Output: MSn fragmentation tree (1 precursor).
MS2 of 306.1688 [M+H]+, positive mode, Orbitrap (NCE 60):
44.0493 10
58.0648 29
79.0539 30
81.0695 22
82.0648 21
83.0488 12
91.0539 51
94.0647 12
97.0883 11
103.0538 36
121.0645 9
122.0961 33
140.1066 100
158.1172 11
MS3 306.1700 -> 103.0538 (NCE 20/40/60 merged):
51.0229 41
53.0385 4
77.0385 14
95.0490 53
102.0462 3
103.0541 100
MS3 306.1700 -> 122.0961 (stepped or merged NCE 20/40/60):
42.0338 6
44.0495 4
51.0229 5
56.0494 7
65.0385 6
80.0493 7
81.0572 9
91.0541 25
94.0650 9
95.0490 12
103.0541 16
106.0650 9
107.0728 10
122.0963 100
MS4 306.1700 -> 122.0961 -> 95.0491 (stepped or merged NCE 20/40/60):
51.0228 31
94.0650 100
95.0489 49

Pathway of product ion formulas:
C17H24NO4+ -(C9H17NO4)-> C8H7+
C17H24NO4+ -(C9H12O4)-> C8H12N+
1. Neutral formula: C17H23NO4
2. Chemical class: Tropane alkaloids
3. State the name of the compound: anisodamine
4. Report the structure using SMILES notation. CN1C2CC(OC(=O)C(CO)c3ccccc3)CC1C(O)C2
